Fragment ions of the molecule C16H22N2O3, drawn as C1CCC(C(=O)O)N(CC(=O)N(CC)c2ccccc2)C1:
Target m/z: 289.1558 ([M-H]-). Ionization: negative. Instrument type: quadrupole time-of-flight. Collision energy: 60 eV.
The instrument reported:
92.0519;98 C6H6N-, 104.0513;2 C7H6N-, 116.0514;15 C8H6N-, 118.0664;100 C8H8N-, 119.0613;3 C7H7N2-, 120.0807;19 C8H10N-, 120.0878;6, 140.0714;11 C7H10NO2-
